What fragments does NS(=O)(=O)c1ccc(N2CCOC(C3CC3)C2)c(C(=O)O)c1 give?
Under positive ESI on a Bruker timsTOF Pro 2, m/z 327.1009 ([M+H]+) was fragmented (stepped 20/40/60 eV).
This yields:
#1 116.050 = 5 = C8H6N+
#2 117.058 = 6 = C8H7N+
#3 144.045 = 5 = C9H6NO+
#4 145.052 = 13 = C9H7NO+
#5 188.071 = 7 = C11H10NO2+
#6 225.033 = 32 = C9H9N2O3S+
#7 237.031 = 5
#8 243.044 = 24 = C9H11N2O4S+
#9 265.064 = 8 = C12H13N2O3S+
#10 271.039 = 4 = C10H11N2O5S+
#11 309.091 = 8 = C14H17N2O4S+
#12 327.101 = 100 = C14H19N2O5S+
